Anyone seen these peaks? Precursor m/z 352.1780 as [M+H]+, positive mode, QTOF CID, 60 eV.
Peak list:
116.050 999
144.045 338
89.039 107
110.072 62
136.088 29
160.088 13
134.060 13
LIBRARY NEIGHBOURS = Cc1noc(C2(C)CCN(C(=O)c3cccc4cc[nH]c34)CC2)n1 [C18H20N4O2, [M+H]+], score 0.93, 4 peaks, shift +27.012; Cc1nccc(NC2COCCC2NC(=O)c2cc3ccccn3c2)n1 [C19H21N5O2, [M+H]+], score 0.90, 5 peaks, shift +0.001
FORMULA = C19H21N5O2
PRECURSOR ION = C19H22N5O2+
SMILES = COC1CC(c2nc(C3CC3)n[nH]2)N(C(=O)c2cccc3cc[nH]c23)C1
NAME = 7-[(2S,4R)-2-(3-cyclopropyl-1H-1,2,4-triazol-5-yl)-4-methoxypyrrolidine-1-carbonyl]-1H-indole
